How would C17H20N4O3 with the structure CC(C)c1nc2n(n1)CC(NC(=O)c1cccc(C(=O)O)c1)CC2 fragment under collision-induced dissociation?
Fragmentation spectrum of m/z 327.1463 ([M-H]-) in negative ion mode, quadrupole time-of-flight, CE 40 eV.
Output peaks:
dominant (30-100%): 119.0504 / 120.0450 / 124.0877 / 162.1029
intermediate (5-30%): 102.0342 / 108.0557 / 109.0643 / 119.0367 / 123.0795 / 136.0862 / 150.1019 / 160.0761 / 186.0928 / 283.1568
minor (0-5%): 146.0616 / 163.0987
Ion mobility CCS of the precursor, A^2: 197.4
